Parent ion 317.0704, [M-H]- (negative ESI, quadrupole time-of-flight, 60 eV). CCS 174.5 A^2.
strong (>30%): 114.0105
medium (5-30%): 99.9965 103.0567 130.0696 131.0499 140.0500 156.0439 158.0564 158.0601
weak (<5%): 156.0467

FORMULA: C16H15ClN2O3
SMILES: Cn1cc(Cl)cc1C(=O)N1Cc2ccccc2CC1C(=O)O
